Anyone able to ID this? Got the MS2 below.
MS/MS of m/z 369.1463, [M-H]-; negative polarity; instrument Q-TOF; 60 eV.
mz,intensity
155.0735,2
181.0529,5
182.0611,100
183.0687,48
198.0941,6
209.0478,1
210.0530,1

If [M-H]- is correct, the neutral compound is 369.1463 + 1.0073 = 370.1536 Da.
Elemental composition C20H22N2O5 (+1.9 ppm, RDBE 11), picked from 88 formulas within 10 ppm.
Major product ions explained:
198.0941 C13H12NO-, loss of C7H9NO4
182.0611 C12H8NO-, loss of C8H13NO4
Explained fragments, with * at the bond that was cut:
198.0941 *c1ccccc1Nc1cccc(OC)c1
182.0611 *Oc1cccc(Nc2ccccc2*)c1
This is 2-(4-{2-[(3-methoxyphenyl)amino]benzoyl}morpholin-2-yl)acetic acid (C20H22N2O5): COc1cccc(Nc2ccccc2C(=O)N2CCOC(CC(=O)O)C2)c1
